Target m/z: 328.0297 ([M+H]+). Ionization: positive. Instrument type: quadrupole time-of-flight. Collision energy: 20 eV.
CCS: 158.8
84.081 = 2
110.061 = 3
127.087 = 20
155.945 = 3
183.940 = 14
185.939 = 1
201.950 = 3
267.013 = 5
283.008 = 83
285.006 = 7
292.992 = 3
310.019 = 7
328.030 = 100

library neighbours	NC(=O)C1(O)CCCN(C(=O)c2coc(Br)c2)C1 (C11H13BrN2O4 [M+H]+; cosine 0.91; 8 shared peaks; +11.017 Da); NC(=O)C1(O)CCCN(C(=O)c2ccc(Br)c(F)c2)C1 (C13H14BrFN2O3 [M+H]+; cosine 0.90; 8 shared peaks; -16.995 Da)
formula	C12H14BrN3O3
fragments	310.019 C12H13BrN3O2+, 283.008 C11H12BrN2O2+, 267.013 C11H12BrN2O+, 183.940 C6H3BrNO+, 127.087 C6H11N2O+
name	1-(3-bromopyridine-2-carbonyl)-3-hydroxypiperidine-3-carboxamide
smiles	NC(=O)C1(O)CCCN(C(=O)c2ncccc2Br)C1
